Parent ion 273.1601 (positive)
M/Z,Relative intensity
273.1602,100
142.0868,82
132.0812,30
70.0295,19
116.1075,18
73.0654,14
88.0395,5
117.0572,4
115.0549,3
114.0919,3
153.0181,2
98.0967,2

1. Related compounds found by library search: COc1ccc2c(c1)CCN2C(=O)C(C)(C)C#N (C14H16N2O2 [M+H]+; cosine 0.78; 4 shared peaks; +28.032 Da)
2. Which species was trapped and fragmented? [M+H-NH3]+
3. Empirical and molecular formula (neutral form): C16H23N3O2
4. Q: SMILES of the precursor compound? CC1(C)CN(C(=O)NC2Cc3ccccc3C2N)CCO1
5. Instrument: Bruker timsTOF Pro 2
6. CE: 20/40/60 eV combined
7. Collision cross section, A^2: 162.7
